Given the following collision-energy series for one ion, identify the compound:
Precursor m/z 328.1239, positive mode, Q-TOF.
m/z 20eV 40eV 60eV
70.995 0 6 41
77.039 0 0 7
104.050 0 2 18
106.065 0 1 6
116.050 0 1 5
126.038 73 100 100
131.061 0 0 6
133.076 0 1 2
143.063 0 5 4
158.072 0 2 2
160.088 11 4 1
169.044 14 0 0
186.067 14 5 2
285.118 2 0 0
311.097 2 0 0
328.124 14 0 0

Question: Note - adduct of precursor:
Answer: [M+H]+
Question: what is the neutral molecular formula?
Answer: C16H17N5OS
Question: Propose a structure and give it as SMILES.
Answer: CCc1nc(CNC(=O)Nc2cnn(-c3ccccc3)c2)cs1
Question: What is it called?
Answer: 3-[(2-ethyl-1,3-thiazol-4-yl)methyl]-1-(1-phenyl-1H-pyrazol-4-yl)urea
